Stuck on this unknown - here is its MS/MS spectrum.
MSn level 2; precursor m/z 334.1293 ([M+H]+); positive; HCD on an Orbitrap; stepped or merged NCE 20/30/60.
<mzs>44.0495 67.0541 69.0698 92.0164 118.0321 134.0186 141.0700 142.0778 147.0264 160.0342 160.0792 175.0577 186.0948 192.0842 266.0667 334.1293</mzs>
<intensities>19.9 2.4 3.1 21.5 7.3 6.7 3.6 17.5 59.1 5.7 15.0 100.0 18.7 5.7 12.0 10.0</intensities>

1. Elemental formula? C18H23NOS2
2. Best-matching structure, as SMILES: CC(Cc1csc2ccccc12)NC(=O)CSC1CCCC1
